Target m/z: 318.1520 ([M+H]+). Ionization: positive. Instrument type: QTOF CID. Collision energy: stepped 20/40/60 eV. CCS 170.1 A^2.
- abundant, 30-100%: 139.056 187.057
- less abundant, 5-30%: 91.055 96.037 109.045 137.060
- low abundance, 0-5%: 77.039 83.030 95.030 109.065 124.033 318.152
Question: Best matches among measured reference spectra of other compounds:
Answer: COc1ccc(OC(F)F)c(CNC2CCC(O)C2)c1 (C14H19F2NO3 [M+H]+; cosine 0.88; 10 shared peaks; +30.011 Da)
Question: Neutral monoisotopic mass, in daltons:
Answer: 317.1439
Question: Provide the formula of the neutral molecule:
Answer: C15H21F2NO4
Question: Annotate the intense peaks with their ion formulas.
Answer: 187.057 C9H9F2O2+, 139.056 C8H8FO+, 137.060 C8H9O2+, 109.045 C7H6F+
Question: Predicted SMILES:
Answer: c1(CNCC2CCC(CO)O2)ccc(OC)cc1OC(F)F
